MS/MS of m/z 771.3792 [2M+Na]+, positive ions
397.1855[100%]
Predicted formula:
C19H26N4O4
Rings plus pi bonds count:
9
Instrument:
Bruker timsTOF Pro 2
CE:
40 eV
CCS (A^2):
277.7
